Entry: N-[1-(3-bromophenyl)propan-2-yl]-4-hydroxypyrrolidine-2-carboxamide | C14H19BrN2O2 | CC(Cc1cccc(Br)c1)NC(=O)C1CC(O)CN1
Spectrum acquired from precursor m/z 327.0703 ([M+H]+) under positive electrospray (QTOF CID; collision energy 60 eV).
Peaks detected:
168.966 999 C7H6Br+
86.061 928 C4H8NO+
68.050 278 C4H6N+
117.071 173 C9H9+
90.047 119 C7H6+
118.077 109 C9H10+
89.039 38 C7H5+
115.054 29 C9H7+
